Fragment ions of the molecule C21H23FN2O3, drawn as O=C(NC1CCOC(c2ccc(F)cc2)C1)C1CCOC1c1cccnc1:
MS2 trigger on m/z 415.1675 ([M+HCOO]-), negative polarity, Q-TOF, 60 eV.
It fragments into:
Dominant (over 30%)	116.0515; 118.0665 [C8H8N-]; 120.0458 [C7H6NO-]
Intermediate (5 to 30%)	78.0345 [C5H4N-]; 84.0456 [C4H6NO-]; 95.0304 [C6H4F-]; 110.0608 [C6H8NO-]; 137.0405 [C8H6FO-]; 163.0520; 164.0512 [C9H7FNO-]; 218.0993 [C13H13FNO-]; 262.1269 [C15H17FNO2-]; 341.1319 [C19H18FN2O3-]
Minor (up to 5%)	67.0183 [C4H3O-]; 130.0665 [C9H8N-]; 146.0250 [C8H4NO2-]; 190.0684 [C11H9FNO-]
